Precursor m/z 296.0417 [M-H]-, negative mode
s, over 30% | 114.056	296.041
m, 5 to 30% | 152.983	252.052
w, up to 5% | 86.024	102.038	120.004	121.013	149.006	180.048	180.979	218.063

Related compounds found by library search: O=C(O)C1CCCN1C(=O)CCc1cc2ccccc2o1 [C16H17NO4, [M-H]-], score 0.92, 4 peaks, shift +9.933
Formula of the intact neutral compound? C13H15NO3S2
Note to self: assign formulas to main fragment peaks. 252.052 C12H14NOS2-; 152.983 C7H5S2-; 114.056 C5H8NO2-
Q: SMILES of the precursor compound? N(CC(=O)O)(C(=O)C1SCCc2sccc21)C1CC1
Which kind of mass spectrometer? Bruker timsTOF Pro 2
Which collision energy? 20/40/60 eV combined
CCS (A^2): 167.1
